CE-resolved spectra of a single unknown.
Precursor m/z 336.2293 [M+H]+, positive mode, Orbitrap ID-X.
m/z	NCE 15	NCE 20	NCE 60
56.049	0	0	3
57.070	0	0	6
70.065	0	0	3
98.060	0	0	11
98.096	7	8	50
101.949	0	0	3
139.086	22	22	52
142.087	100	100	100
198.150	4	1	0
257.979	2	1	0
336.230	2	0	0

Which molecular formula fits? C18H29N3O3. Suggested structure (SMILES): Cc1nc(C)c(C)c(OCC2CCN(C(=O)OC(C)(C)C)CC2)n1.
